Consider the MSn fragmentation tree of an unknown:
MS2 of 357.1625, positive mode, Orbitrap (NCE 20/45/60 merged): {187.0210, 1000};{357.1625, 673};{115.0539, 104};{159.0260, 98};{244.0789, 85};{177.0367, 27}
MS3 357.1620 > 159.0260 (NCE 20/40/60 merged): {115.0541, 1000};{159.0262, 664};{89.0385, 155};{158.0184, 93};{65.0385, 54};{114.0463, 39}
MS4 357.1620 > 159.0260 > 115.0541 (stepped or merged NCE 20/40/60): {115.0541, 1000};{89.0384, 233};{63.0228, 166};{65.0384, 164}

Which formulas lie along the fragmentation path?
C20H25N2O2S+ -(C10H18N2O2)-> C10H7S+ -(CS)-> C9H7+
What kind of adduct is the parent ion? [M+H]+
Which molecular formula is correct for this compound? C20H24N2O2S
Can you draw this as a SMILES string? c1cc(C(=O)N2CCCN(C3CCOC3)CC2)ccc1-c1ccsc1
